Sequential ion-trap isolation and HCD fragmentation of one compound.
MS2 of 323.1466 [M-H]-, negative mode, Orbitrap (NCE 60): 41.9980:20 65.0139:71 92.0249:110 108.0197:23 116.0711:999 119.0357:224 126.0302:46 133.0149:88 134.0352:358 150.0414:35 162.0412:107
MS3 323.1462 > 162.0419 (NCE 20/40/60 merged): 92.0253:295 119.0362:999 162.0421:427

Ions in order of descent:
C13H19N6O4- -(C7H15NO3)-> C6H4N5O-
Which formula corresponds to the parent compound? C13H20N6O4. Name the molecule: Valacyclovir. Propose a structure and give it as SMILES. CC(C)C(N)C(=O)OCCOCn1cnc2c(=O)nc(N)[nH]c21.
